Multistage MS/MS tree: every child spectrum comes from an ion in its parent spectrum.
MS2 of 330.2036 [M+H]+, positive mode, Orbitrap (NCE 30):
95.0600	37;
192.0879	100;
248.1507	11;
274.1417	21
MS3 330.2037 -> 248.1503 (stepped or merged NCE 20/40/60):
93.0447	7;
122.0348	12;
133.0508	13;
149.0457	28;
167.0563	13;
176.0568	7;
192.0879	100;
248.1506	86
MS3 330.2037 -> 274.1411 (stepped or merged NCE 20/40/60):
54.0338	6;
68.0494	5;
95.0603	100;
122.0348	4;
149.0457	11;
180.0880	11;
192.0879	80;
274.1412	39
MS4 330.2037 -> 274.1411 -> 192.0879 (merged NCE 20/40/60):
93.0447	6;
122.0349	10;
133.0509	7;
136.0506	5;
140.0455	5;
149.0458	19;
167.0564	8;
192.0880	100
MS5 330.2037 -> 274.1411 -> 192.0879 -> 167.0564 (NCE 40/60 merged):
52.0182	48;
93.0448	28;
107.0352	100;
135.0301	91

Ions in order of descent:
C16H24N7O+ -(C4H6N2)-> C12H18N5O+
C16H24N7O+ -(C4H8)-> C12H16N7O+ -(C4H6N2)-> C8H10N5O+
- Composition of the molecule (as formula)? C16H23N7O
- Output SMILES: COc1nc(N(C)Cc2cnn(C)c2)nc2c1cnn2C(C)(C)C
